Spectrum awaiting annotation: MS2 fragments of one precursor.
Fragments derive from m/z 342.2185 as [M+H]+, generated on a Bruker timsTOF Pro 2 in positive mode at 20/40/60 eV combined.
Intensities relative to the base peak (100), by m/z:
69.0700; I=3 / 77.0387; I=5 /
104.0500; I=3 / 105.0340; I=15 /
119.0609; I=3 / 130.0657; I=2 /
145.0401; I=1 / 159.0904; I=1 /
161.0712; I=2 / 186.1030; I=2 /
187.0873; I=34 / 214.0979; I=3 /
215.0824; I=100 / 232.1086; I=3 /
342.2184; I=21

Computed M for [M+H]+: 342.2185 - 1.0073 = 341.2112
Exam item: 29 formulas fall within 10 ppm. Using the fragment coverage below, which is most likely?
C20H27N3O2 +2.6 ppm, 99%
C10H25F2N9O2 +3.8 ppm, 82%
C17H31ClF3N +4.4 ppm, 60%
Assigned: C20H27N3O2; ppm error +2.6; rings + double bonds 9.
How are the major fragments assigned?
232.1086 C12H14N3O2+, loss of C8H14
215.0824 C12H11N2O2+, loss of C8H17N
214.0979 C12H12N3O+, loss of C8H16O
187.0873 C11H11N2O+, loss of C9H17NO
119.0609 C7H7N2+, loss of C13H21NO2
77.0387 C6H5+, loss of C14H23N3O2; phenyl
Substructures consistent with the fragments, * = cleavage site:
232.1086 *NC(=O)CCCc1nnc(-c2ccccc2)o1
215.0824 *C(=O)CCCc1nnc(-c2ccccc2)o1
187.0873 *CCCc1nnc(-c2ccccc2)o1
77.0387 *c1ccccc1
The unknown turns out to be N-cyclooctyl-4-(5-phenyl-1,3,4-oxadiazol-2-yl)butanamide; its formula is C20H27N3O2 and its SMILES is O=C(CCCc1nnc(-c2ccccc2)o1)NC1CCCCCCC1.
